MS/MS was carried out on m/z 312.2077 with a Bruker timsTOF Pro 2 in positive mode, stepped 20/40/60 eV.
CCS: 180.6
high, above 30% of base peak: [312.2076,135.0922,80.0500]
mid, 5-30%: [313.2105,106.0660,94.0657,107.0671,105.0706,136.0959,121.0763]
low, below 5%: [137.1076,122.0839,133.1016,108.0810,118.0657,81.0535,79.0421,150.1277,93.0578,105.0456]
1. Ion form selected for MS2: [M+H]+
2. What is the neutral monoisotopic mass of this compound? 311.1998
3. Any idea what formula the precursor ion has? C19H26N3O+
4. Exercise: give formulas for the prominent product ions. 135.0922 C8H11N2+, 106.0660 C7H8N+, 80.0500 C5H6N+
5. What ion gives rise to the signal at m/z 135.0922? C8H11N2+
6. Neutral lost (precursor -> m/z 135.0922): C11H15NO
7. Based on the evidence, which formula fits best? C19H25N3O
8. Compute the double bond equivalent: 9
9. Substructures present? urea; benzene ring; pyridine
10. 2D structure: Cc1cccc(C(C)CNC(=O)N(C)C(C)c2ccncc2)c1
